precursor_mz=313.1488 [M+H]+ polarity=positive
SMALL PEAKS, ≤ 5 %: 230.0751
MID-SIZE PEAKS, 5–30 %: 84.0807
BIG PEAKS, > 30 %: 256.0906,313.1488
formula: C17H20N4S
rdbe: 10
class: Organoheterocyclic compounds / Benzodiazepines
smiles: Cc1cc2c(s1)Nc1ccccc1N=C2N1CCN(C)CC1
name: olanzapine
instrument: Orbitrap ID-X
collision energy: NCE 20
